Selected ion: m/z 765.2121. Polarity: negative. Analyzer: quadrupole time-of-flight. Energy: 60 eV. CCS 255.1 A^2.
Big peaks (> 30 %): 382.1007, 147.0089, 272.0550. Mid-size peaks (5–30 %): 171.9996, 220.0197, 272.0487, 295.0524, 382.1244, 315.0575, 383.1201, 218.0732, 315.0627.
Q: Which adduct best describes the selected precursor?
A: [2M-H]-
Q: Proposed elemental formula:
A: C17H16F3N3O4
Q: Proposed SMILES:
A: COC1CC(c2nc(C3CC3)no2)N(C(=O)c2cc(F)c(F)c(O)c2F)C1
Q: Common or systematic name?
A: 3-[(2R,4S)-2-(3-cyclopropyl-1,2,4-oxadiazol-5-yl)-4-methoxypyrrolidine-1-carbonyl]-2,5,6-trifluorophenol
